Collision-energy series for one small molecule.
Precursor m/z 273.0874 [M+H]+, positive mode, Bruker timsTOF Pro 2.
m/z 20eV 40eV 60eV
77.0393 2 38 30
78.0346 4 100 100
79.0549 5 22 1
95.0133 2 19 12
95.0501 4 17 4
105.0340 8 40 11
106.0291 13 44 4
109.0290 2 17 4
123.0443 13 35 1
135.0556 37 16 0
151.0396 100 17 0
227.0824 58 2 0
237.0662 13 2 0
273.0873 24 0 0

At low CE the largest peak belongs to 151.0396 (C8H7O3+); by high CE, 78.0346 (C5H4N+) is largest.
fragments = 237.0662 C14H9N2O2+, 227.0824 C13H11N2O2+, 151.0396 C8H7O3+, 135.0556 C7H7N2O+, 123.0443 C7H7O2+, 109.0290 C6H5O2+, 106.0291 C6H4NO+, 105.0340 C7H5O+
formula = C14H12N2O4
smiles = O=C(O)C1c2ccoc2CCN1C(=O)c1ccccn1
